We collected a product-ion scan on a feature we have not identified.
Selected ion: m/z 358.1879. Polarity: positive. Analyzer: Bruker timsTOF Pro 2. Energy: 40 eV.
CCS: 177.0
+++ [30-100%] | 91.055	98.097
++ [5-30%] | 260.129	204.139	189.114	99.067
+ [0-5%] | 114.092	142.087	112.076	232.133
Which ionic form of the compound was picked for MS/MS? [M+H]+. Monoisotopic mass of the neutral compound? 357.1801. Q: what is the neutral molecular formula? C18H23N5O3. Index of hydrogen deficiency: 10. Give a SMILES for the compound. Cn1cnnc1NC(=O)CN1CCCCC(OCc2ccccc2)C1=O. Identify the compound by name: 2-[3-(benzyloxy)-2-oxoazepan-1-yl]-N-(4-methyl-4H-1,2,4-triazol-3-yl)acetamide.
